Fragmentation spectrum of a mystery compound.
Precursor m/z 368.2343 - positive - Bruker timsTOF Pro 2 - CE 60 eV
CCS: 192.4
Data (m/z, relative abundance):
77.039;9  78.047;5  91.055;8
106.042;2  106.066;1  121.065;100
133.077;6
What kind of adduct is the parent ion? [M+H]+
Molecular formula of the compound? C22H29N3O2
Proposed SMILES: COc1ccc(CN(C)C(=O)C2C3CCC2(c2ccnn2C(C)C)C3)cc1
Name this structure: N-[(4-methoxyphenyl)methyl]-N-methyl-1-[1-(propan-2-yl)-1H-pyrazol-5-yl]bicyclo[2.1.1]hexane-5-carboxamide
